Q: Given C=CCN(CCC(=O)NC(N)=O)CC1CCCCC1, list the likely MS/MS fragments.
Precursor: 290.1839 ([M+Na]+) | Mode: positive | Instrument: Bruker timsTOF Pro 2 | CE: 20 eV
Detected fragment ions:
290.1850=100
166.1600=91
247.1773=86
137.0331=30
273.1592=20
248.1871=5
275.1622=3
228.1362=2
CCS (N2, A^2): 176.8
